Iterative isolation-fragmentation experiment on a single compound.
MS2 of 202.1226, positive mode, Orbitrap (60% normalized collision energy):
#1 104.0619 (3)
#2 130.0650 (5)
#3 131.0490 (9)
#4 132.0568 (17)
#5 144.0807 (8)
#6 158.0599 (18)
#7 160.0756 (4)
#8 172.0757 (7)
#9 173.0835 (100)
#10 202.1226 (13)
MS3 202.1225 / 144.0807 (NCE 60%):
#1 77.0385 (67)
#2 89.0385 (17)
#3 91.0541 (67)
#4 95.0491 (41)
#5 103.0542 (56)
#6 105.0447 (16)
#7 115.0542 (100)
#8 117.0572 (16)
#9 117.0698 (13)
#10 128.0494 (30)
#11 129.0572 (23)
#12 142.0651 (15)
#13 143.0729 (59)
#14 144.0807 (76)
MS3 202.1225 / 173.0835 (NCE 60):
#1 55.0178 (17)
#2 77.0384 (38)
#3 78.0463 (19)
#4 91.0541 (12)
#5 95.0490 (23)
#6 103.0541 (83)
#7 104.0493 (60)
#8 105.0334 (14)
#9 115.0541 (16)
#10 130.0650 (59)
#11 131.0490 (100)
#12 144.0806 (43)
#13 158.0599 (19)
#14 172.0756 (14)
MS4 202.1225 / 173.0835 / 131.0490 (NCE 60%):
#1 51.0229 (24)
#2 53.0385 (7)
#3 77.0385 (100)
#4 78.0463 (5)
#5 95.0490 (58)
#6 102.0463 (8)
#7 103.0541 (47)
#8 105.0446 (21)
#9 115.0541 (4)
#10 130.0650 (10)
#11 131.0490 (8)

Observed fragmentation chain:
C13H16NO+, minus C3H6O gives C10H10N+
C13H16NO+, minus C2H5 gives C11H11NO+, minus C2H4N gives C9H7O+
Anyone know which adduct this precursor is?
[M+H]+
Give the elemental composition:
C13H15NO
Name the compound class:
Organoheterocyclic compounds / Quinolines and derivatives
Candidate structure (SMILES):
CCCc1cc(=O)c2ccccc2n1C
What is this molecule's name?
Leptomerine
Known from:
Haplophyllum griffithianum
